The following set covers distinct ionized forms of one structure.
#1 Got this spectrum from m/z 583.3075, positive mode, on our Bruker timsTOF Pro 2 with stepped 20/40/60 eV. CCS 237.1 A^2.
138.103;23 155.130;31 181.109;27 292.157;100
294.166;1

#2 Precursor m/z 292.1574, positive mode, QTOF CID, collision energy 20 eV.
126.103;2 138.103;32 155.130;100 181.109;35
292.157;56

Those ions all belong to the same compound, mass 291.1501 from 583.3075 as [2M+H]+, 291.1501 from 292.1574 as [M+H]+.
1. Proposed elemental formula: C14H18FN5O
2. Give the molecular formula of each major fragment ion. from the [M+H]+ precursor, 181.109 C8H13N4O+; 155.130 C7H15N4+; 138.103 C7H12N3+
3. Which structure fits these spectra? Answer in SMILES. CC(C)c1nnc(CNC(=O)Nc2ccccc2F)n1C
